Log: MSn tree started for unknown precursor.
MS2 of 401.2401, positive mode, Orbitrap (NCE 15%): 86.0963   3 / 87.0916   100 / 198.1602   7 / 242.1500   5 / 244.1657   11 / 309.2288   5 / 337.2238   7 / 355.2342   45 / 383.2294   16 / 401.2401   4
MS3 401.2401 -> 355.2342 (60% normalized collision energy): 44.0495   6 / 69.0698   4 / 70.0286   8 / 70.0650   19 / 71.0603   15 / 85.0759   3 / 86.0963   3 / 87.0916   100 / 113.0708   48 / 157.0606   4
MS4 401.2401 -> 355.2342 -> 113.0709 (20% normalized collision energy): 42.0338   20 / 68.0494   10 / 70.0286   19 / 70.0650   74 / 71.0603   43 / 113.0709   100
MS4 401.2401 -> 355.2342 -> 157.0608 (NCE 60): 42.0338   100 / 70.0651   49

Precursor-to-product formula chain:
C18H33N4O6+ -(CH2O2)-> C17H31N4O4+ -(C12H22N2O3)-> C5H9N2O+
C18H33N4O6+ -(CH2O2)-> C17H31N4O4+ -(C11H22N2O)-> C6H9N2O3+
1. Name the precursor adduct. [M+H]+
2. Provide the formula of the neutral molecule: C18H32N4O6
3. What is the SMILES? CCC(C)C(NC(=O)N1CCN(C(=O)NC(C(=O)O)C(C)CC)CC1)C(=O)O
